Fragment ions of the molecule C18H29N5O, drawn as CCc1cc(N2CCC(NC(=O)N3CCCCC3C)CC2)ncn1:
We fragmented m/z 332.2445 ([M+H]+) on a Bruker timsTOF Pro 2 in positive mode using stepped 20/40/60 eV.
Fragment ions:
136.0877 12 C7H10N3+
190.1348 13 C11H16N3+
218.1172 3 C11H14N4O+
233.1413 100 C12H17N4O+
332.2454 34 C18H30N5O+
Collision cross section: 190.8
